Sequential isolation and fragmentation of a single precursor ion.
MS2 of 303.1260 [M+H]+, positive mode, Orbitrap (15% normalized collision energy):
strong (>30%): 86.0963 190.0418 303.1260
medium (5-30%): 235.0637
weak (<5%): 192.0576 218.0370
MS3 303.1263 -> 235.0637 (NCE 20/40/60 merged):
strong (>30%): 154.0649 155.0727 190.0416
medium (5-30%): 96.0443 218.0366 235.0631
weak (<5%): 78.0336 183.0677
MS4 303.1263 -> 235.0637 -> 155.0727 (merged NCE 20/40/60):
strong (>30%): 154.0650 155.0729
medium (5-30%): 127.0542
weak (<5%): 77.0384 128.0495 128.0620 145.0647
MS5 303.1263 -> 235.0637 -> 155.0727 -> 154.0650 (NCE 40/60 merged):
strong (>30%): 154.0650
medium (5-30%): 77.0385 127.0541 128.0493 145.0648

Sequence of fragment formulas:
C17H20ClN2O+ -(C5H8)-> C12H12ClN2O+ -(CH3ClNO)-> C11H9N+ -(H)-> C11H8N+
1. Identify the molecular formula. C17H19ClN2O
2. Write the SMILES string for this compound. O=C(Cc1cccn1-c1ccc(Cl)cc1)NC1CCCC1
